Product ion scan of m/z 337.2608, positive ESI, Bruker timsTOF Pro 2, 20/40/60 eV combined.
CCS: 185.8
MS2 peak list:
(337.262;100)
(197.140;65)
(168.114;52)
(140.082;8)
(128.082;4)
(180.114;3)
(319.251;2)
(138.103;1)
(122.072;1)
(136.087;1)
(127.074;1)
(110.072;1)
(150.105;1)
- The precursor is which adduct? [M+H]+
- Molecular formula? C18H32N4O2
- What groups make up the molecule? amide, alcohol, piperidine
- SMILES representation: Cn1c(CO)nnc1C1CCCN(C(=O)CC(CC)CCCC)C1
